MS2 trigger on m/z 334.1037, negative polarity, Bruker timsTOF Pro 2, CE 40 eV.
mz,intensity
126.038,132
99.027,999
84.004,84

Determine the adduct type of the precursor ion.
[M-H]-
Formula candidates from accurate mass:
C16H18FN3O2S (+1.8 ppm), C14H20F2NO4P (+3.5 ppm), C10H20F3N3O4S (-5.0 ppm); 69 CHNOPSFCl formulas within 10 ppm
Suggest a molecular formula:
C16H18FN3O2S
Give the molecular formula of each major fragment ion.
126.038 C6H8NS-
Report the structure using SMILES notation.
CC(C)c1ncsc1C(=O)NCCNC(=O)c1ccc(F)cc1
